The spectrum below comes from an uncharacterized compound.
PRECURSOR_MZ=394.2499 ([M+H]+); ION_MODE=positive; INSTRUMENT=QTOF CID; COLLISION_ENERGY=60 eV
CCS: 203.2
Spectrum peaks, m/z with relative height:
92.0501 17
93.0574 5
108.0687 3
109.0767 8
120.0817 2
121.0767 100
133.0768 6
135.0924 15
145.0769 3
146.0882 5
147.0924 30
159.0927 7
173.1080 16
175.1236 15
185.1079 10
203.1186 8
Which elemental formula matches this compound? C24H31N3O2
So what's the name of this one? 5-methyl-2-{4-[4-(4-methylphenoxy)piperidine-1-carbonyl]piperidin-1-yl}pyridine
Tentative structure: Cc1ccc(OC2CCN(C(=O)C3CCN(c4ccc(C)cn4)CC3)CC2)cc1
